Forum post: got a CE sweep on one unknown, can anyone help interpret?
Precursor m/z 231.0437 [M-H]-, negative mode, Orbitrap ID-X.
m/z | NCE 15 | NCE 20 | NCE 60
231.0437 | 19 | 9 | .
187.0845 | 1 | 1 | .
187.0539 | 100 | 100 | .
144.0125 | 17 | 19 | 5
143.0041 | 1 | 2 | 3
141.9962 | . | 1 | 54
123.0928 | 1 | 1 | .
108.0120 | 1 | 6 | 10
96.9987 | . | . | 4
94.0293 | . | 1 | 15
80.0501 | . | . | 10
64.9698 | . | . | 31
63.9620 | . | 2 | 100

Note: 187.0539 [C7H11N2O2S-] is the top peak at low CE, replaced by 63.9620 [O2S-] once the energy is high.
FRAGMENTS: 187.0539 C7H11N2O2S-; 144.0125 C5H6NO2S-; 141.9962 C5H4NO2S-; 108.0120 C2H6NO2S-; 94.0293 C5H4NO-; 80.0501 C5H6N-; 64.9698 HO2S-; 63.9620 O2S-
FORMULA: C8H12N2O4S
SMILES: CN(C)S(=O)(=O)c1cc(C(=O)O)n(C)c1
